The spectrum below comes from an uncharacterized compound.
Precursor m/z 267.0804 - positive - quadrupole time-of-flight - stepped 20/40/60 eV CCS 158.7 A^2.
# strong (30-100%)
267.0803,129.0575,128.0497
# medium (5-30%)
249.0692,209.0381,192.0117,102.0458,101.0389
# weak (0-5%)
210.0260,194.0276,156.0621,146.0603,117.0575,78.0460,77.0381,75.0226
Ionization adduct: [M+H]+. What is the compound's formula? C12H14N2O3S. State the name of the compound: N-[(2R)-2-hydroxypropyl]isoquinoline-8-sulfonamide. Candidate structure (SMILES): n1ccc2cccc(S(=O)(=O)NCC(C)O)c2c1.
